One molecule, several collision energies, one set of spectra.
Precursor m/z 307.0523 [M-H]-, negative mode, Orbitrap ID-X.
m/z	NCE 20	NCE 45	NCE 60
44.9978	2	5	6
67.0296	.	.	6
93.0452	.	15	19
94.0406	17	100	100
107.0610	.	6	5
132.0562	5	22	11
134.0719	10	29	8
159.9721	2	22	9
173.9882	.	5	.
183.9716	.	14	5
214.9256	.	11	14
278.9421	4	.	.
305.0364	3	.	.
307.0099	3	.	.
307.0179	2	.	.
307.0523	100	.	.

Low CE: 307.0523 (C14H13Cl2N4-) most intense. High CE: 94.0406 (C4H4N3-) most intense.
- Formula: C14H14Cl2N4
- Please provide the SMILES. Clc1ccc(N2CCC(Nc3cnccn3)C2)cc1Cl
